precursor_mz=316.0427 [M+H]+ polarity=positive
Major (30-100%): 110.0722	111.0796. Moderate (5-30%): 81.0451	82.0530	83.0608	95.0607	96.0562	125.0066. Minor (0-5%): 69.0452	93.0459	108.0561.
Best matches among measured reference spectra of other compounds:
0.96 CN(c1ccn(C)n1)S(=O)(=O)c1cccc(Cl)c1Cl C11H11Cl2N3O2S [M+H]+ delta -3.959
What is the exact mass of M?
315.0347
Which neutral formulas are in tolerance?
C9H13ClF2N3O3P (+1.0 ppm), C11H13N3O4S2 (+2.1 ppm), C8H12ClF2N5O2S (-4.5 ppm), C12H12ClFN3O2P (+4.6 ppm), C10H6N9O2P (-8.8 ppm); 72 CHNOPSFCl formulas within 10 ppm
Proposed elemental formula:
C11H13N3O4S2
Annotate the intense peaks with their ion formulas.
125.0066 C6H5OS+, 110.0722 C5H8N3+, 96.0562 C4H6N3+, 95.0607 C5H7N2+, 83.0608 C4H7N2+, 82.0530 C4H6N2+, 81.0451 C4H5N2+
Proposed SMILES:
Cc1cc(S(=O)(=O)N(C)c2ccn(C)n2)sc1C(=O)O
Instrument:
Bruker timsTOF Pro 2
Energy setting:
40 eV
CCS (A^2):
166.5
